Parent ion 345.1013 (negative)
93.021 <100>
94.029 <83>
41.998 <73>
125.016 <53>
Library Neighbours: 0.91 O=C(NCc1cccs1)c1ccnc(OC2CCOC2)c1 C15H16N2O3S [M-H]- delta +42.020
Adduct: [M-H]-
Neutral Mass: 346.1084
Formula: C18H19ClN2O3
Precursor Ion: C18H18ClN2O3-
Fragments: 41.998 CNO-
Name: N-[2-(4-chlorophenyl)ethyl]-2-(oxolan-3-yloxy)pyridine-4-carboxamide
Smiles: O=C(NCCc1ccc(Cl)cc1)c1ccnc(OC2CCOC2)c1
Instrument: Orbitrap ID-X
Collision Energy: NCE 60
